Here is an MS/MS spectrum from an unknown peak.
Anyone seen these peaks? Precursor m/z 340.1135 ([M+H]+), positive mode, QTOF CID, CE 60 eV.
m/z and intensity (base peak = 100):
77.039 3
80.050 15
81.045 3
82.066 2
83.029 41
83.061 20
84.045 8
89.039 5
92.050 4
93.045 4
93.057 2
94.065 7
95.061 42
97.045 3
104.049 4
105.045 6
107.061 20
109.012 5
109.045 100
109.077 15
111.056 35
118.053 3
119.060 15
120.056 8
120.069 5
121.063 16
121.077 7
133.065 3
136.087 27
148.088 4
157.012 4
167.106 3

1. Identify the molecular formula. C15H18FN3O3S
2. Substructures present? sulfonamide, benzene ring, pyrazole, aryl fluoride
3. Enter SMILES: Cc1ccc(F)c(S(=O)(=O)NC2CCOC2c2cnn(C)c2)c1
